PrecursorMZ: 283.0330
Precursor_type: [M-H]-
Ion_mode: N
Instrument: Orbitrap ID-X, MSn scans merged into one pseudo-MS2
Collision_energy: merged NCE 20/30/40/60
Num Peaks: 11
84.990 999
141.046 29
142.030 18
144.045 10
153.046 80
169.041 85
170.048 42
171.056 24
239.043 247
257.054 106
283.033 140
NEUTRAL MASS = 284.0409
CANDIDATE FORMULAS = C6H8F3N6O2P (+1.5 ppm), C12H7F3N2O3 (-2.1 ppm), C13H11F2O3P (-3.9 ppm), C10H7ClF2N6 (+4.9 ppm), C5H13ClF3N4O2P (-4.9 ppm); 27 CHNOPSFCl formulas within 5 ppm
FORMULA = C12H7F3N2O3
FRAGMENTS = 239.043 C11H6F3N2O-; 169.041 C10H5N2O-; 84.990 CF3O-
GROUPS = carboxylic acid, benzene ring, trifluoromethyl
SMILES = O=C(O)c1cncc(-c2ccc(OC(F)(F)F)cc2)n1
